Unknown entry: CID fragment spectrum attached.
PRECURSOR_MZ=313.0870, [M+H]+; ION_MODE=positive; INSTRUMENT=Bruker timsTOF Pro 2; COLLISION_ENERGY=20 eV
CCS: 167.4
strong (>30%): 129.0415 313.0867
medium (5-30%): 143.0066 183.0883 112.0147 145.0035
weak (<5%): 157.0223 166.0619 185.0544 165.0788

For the [M+H]+ case the neutral comes to 313.0870 - 1.0073 = 312.0797 Da.
67 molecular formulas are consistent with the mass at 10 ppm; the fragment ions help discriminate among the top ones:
C13H14ClFN4O2 +2.5 ppm, 100%
C11H10F2N6O3 +4.7 ppm, 100%
C9H12F4N6S +5.4 ppm, 100%
Fragment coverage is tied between C13H14ClFN4O2 and C11H10F2N6O3; the assignment is C13H14ClFN4O2 (+2.5 ppm, RDBE 8).
The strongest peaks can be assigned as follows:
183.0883 C7H11N4O2+, loss of C6H4ClF
129.0415 C3H5N4O2+, loss of C10H10ClF
112.0147 C3H2N3O2+, loss of C10H13ClFN
Fragment-to-structure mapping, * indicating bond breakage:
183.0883 *C(C)(C)CNC(=O)c1nc(=O)[nH][nH]1
129.0415 *NC(=O)c1nc(=O)[nH][nH]1
112.0147 *C(=O)c1nc(=O)[nH][nH]1
In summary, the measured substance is c1(Cl)cccc(F)c1C(C)(C)CNC(=O)c1nc(=O)[nH][nH]1, of composition C13H14ClFN4O2.
